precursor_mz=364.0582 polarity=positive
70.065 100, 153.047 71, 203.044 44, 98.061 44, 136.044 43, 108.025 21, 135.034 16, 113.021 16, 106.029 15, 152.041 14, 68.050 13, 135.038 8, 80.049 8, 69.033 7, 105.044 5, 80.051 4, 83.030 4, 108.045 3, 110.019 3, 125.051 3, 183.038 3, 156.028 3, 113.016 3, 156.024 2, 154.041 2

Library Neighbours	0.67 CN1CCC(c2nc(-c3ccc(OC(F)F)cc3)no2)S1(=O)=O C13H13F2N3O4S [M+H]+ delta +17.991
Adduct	[M+H]+
Candidate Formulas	C13H12F3N3O4S (+2.4 ppm), C17H15FNO3PS (+4.1 ppm), C11H15ClF4N3O2P (-4.8 ppm), C14H18ClNO6S (-9.4 ppm); 137 CHNOPSFCl formulas within 10 ppm
Formula	C13H12F3N3O4S
Smiles	CN1CCC(c2nc(-c3cc(OC(F)F)ccc3F)no2)S1(=O)=O
Instrument	Bruker timsTOF Pro 2
Collision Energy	60 eV
Ccs	174.5
